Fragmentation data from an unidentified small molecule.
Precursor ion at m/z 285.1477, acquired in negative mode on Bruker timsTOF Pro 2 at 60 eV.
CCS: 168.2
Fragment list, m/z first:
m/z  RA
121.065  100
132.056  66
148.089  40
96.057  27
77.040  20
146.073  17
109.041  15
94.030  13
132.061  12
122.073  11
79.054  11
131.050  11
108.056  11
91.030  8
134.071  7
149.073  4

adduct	[M-H]-
neutral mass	286.1542
precursor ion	C14H17N6O-
fragments	148.089 C8H10N3-, 146.073 C8H8N3-, 132.056 C7H6N3-, 109.041 C5H5N2O-, 96.057 C4H6N3-
formula	C14H18N6O
name	2-methyl-3-[2-(5-methyl-1H-1,2,4-triazol-3-yl)piperidine-1-carbonyl]pyrazine
smiles	Cc1nc(C2CCCCN2C(=O)c2nccnc2C)n[nH]1
